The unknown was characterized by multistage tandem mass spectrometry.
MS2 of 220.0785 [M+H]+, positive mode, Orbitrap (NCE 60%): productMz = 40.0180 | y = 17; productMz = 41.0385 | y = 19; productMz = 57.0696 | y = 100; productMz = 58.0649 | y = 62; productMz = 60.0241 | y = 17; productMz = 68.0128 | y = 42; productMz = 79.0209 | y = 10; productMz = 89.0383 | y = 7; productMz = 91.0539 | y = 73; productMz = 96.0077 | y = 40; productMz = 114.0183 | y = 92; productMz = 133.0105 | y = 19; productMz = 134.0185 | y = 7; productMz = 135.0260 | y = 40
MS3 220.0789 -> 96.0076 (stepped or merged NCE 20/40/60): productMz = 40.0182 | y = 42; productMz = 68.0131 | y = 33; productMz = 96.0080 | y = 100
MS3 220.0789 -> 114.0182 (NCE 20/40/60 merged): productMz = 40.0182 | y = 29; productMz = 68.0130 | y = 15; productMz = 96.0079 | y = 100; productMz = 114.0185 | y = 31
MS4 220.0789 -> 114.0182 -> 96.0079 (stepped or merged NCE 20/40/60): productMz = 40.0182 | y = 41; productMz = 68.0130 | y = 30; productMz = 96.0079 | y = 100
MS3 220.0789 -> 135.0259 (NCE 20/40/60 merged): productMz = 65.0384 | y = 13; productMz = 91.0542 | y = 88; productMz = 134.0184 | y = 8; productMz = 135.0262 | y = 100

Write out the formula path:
C9H12F2NO3+ -(C5H10F2O)-> C4H2NO2+
C9H12F2NO3+ -(C5H8F2)-> C4H4NO3+ -(H2O)-> C4H2NO2+
{"formula": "C9H11F2NO3", "smiles": "c1(C(C)(C)C)nc(C(F)F)c(C(=O)O)o1"}
